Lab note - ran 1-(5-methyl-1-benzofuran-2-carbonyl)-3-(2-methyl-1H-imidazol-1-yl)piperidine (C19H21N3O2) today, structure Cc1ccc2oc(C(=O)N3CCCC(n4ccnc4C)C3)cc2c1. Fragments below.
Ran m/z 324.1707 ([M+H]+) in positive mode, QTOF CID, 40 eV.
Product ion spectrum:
strong (>30%): 159.045 [C10H7O2+]
medium (5-30%): 242.118 [C15H16NO2+] 103.054 [C8H7+]
weak (<5%): 110.060 [C6H8NO+]
CCS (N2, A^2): 183.6
